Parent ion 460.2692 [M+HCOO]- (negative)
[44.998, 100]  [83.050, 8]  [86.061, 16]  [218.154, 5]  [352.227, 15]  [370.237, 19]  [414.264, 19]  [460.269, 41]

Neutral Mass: 415.2723
Formula: C25H37NO4
Fragments: 414.264 C25H36NO4-, 370.237 C23H32NO3-, 352.227 C23H30NO2-, 218.154 C14H20NO-, 86.061 C4H8NO-, 83.050 C5H7O-
Neutral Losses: CH2O2 (formic acid from the adduct) to 414.264
Class: Fatty Acyls / Eicosanoids
Smiles: CCNC(=O)CCCC=CCC1C(O)CC(O)C1C=CC(O)CCc1ccccc1
Name: Bimatoprost
Instrument: Orbitrap ID-X, MSn scans merged into one pseudo-MS2
Collision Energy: stepped or merged NCE 15/20/40/60
